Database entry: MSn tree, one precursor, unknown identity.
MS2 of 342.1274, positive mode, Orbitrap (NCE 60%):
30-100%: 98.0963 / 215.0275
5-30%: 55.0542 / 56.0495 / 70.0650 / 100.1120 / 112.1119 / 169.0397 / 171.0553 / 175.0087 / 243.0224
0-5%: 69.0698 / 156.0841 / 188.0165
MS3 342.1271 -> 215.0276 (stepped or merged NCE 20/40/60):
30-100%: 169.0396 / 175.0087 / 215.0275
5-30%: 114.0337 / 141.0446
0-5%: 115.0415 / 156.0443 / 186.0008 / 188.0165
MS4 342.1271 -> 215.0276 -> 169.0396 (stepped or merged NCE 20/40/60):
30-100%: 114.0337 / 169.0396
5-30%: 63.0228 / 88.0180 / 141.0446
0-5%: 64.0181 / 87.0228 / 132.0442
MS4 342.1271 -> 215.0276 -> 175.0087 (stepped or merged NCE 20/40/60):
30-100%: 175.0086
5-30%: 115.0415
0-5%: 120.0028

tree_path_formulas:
C18H20N3O2S+ -(C7H13NO)-> C11H7N2OS+ -(CH2S)-> C10H5N2O+
C18H20N3O2S+ -(C7H13NO)-> C11H7N2OS+ -(C2H2N)-> C9H5NOS+
How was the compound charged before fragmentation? [M+H]+. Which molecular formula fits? C18H19N3O2S. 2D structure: c12ncnc(SCC(=O)N3CCC(C)CC3)c1oc1ccccc12.
